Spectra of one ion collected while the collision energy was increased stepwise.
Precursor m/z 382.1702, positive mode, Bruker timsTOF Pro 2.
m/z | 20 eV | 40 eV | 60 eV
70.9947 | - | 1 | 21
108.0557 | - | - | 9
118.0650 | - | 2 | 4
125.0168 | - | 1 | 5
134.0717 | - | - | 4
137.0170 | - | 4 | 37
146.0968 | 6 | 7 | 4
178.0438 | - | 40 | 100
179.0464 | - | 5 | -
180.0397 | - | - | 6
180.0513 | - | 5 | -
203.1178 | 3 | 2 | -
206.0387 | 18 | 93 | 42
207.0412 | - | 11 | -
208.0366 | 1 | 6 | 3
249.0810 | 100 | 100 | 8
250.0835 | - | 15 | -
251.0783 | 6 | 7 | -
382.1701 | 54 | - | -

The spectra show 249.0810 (C11H13N4OS+) as the strongest signal at low energy, with 178.0438 (C8H8N3S+) taking its place at high energy.
So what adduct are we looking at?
[M+H]+
Exercise: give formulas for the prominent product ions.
249.0810 C11H13N4OS+; 206.0387 C9H8N3OS+; 178.0438 C8H8N3S+; 137.0170 C6H5N2S+
Suggest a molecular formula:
C20H23N5OS
Annotation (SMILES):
Cc1nc(-c2cnn(C)c2)sc1C(=O)NCCN1c2ccccc2CC1C
